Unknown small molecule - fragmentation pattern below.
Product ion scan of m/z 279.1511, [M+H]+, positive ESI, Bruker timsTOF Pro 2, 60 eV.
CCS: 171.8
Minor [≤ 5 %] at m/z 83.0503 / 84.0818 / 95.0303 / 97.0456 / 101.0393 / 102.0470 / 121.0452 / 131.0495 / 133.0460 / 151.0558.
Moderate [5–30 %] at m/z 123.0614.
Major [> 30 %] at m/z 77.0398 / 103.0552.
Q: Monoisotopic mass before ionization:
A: 278.1431
Q: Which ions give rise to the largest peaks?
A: 151.0558 C9H8FO+, 123.0614 C8H8F+, 97.0456 C6H6F+, 95.0303 C6H4F+, 83.0503 C5H7O+
Q: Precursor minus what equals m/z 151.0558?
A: C6H12N2O
Q: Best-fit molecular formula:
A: C15H19FN2O2
Q: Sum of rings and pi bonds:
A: 7
Q: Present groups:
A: amide; secondary amine; benzene ring; pyrrolidine; aryl fluoride
Q: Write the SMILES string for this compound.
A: C1(C(=O)NC2CCOc3c(F)cccc32)CNCC1C
